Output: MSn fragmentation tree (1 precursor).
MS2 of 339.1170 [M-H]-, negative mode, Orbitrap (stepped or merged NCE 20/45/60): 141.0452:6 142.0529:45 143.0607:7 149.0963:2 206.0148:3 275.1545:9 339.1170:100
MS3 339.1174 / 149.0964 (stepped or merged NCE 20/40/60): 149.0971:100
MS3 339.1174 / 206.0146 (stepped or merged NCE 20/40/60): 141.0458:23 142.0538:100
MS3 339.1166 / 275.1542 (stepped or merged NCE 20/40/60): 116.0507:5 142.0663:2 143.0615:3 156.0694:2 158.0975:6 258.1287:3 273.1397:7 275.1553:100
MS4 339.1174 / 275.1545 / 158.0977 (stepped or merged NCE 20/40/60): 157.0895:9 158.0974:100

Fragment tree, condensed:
C19H19N2O2S-, minus C10H13 gives C9H6N2O2S-
{"formula": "C19H20N2O2S", "smiles": "Cc1c(C)cc(C)c(C)c1S(=O)(=O)Nc1cnc2ccccc2c1"}
